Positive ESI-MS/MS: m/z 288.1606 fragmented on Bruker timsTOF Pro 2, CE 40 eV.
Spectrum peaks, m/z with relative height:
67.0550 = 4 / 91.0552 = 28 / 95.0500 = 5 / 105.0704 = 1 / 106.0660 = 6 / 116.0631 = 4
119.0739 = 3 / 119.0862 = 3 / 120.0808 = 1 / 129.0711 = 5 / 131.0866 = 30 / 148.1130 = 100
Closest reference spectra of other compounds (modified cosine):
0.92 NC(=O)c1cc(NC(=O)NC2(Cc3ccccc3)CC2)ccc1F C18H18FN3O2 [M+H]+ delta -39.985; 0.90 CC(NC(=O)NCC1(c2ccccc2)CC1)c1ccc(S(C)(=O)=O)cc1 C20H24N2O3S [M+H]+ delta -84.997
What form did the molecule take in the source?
[M+H]+
What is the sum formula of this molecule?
C17H21NO3
What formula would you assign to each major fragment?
148.1130 C10H14N+; 131.0866 C10H11+; 106.0660 C7H8N+; 95.0500 C6H7O+; 91.0552 C7H7+
Predicted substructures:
carboxylic acid, amide, benzene ring
Q: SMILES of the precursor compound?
C1C=CCC1C(=O)NCC(CC)(C(=O)O)c1ccccc1
